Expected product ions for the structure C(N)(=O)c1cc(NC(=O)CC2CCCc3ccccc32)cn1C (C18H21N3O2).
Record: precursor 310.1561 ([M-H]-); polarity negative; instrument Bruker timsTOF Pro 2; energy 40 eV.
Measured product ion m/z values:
#mass	rel_int	label
123.043	1.00
150.031	0.38	C6H4N3O2-
143.050	0.24	C10H7O-
138.067	0.07	C6H8N3O-
267.149	0.06	C17H19N2O-
107.025	0.06	C5H3N2O-
95.062	0.04	C5H7N2-
310.156	0.03	C18H20N3O2-
164.046	0.02	C7H6N3O2-
121.039	0.02	C6H5N2O-
CCS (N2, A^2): 185.6
